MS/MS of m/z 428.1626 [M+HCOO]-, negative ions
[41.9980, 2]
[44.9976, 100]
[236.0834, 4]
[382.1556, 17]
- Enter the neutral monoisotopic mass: 383.1645
- Candidate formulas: C21H22FN3O3 (-0.3 ppm), C17H26F4NO2P (+1.7 ppm), C16H25F4N3OS (-2.7 ppm), C16H26ClN7S (-3.9 ppm); 43 CHNOPSFCl formulas within 5 ppm
- Predicted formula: C21H22FN3O3
- Substructure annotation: amide; urea; benzene ring; aryl fluoride
- Which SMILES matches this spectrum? O=C(CN1CCN(c2ccc(F)cc2)C1=O)NCC1Cc2ccccc2CO1
- Instrument: Orbitrap ID-X
- CE: merged NCE 15/20/60
